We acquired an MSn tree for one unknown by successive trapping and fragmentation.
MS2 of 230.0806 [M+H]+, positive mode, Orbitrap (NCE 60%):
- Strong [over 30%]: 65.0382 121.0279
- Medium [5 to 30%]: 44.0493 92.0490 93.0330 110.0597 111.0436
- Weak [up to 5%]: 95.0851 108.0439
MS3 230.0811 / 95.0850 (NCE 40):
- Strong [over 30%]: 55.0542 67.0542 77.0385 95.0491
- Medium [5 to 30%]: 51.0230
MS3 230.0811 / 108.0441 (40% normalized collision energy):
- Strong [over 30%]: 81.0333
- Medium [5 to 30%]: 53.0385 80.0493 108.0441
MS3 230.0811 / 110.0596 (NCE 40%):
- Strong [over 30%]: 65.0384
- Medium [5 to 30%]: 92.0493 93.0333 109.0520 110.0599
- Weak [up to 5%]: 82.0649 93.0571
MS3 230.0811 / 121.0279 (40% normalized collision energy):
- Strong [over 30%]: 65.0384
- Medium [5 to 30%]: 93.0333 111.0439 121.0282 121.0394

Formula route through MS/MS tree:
C13H12NO3+, minus C7H6O2 gives C6H6NO+
C13H12NO3+, minus C7H4O2 gives C6H8NO+
C13H12NO3+, minus C6H7NO gives C7H5O2+
Question: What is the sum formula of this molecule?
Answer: C13H11NO3
Question: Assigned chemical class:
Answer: Anilides
Question: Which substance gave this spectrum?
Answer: osalmid
Question: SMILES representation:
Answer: O=C(Nc1ccc(O)cc1)c1ccccc1O
